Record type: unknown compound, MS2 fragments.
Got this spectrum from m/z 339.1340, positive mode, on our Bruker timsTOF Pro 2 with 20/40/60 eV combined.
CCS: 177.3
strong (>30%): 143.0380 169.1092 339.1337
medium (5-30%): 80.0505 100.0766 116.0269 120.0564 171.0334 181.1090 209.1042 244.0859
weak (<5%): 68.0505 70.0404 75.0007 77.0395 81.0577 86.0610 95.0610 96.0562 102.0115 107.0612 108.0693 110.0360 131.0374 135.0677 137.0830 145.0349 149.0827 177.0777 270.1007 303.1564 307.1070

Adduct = [M+H]+
Precursor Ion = C14H20ClN6O2+
Formula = C14H19ClN6O2
Groups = amide, methoxy, pyrrolidine, pyrazole, aryl chloride
Smiles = COC1CC(c2ncn[nH]2)N(C(=O)Cn2nc(C)c(Cl)c2C)C1
